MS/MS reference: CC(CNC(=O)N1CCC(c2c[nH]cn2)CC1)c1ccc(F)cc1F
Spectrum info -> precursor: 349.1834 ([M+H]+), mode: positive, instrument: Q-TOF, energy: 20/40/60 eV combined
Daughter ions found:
30-100%: [178.098 [C9H12N3O+]]
5-30%: [135.092 [C8H11N2+], 349.184 [C18H23F2N4O+], 108.079, 81.046, 107.061, 152.119]
0-5%: [118.066 [C8H8N+], 91.055, 95.061, 120.068 [C7H8N2+], 93.058, 121.076 [C7H9N2+], 150.103 [C8H12N3+], 80.050, 106.058]
Collision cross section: 173.9
